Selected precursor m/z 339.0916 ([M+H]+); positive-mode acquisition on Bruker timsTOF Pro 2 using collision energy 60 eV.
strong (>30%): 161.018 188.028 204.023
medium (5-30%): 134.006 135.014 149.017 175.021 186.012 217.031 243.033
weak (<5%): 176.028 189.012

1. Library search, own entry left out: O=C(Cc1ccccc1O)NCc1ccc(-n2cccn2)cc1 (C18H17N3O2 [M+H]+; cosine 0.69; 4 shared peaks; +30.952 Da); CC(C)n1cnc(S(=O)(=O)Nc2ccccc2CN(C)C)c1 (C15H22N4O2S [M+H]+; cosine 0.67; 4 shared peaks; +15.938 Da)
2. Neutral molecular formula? C17H14N4O2S
3. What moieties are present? pyridine; thiophene; pyrimidine
4. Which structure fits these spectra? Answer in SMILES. O=c1c2sc3ncccc3c2ncn1Cc1noc2c1CCCC2
